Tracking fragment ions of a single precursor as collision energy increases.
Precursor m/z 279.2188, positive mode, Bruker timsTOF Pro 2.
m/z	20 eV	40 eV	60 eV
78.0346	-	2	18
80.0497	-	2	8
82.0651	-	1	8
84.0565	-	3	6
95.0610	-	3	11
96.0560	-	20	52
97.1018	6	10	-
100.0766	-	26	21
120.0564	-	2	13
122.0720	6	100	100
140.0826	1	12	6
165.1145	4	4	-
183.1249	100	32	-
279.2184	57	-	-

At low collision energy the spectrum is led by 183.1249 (C8H15N4O+); at high energy, 122.0720 (C6H8N3+) takes over.
How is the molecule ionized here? [M+H]+
Which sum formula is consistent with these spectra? C15H26N4O
Structure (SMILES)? CC1CCCCC1OCCNC1CCc2ncnn2C1
Known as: N-{2-[(2-methylcyclohexyl)oxy]ethyl}-5H,6H,7H,8H-[1,2,4]triazolo[1,5-a]pyridin-6-amine
